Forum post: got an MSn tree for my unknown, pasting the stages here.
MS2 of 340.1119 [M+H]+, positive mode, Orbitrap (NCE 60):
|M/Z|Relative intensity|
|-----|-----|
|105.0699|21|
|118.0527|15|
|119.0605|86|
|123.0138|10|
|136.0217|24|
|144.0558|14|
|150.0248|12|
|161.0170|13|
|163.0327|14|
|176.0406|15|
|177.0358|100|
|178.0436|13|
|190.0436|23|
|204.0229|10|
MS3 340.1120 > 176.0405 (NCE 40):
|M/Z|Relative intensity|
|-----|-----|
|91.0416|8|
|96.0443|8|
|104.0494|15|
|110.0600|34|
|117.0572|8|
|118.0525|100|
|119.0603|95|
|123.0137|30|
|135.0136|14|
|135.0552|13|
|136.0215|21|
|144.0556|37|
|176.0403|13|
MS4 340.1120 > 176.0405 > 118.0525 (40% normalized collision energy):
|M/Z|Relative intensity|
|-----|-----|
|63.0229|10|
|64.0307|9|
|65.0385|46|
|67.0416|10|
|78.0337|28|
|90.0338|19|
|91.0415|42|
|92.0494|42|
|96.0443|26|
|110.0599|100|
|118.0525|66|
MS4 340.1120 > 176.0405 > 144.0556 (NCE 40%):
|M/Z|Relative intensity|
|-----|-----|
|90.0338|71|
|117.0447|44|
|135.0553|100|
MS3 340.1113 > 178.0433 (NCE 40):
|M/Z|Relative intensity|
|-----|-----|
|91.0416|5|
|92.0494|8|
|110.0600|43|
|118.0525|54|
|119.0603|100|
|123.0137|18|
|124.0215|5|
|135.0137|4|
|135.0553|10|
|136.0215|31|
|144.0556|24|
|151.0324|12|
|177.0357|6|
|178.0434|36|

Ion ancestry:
C18H18N3O2S+ -(C10H10O2)-> C8H8N3S+
Candidate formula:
C18H17N3O2S
Please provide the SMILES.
Cc1ccc(OCC(=O)Nc2ncc(-c3ccccn3)s2)c(C)c1
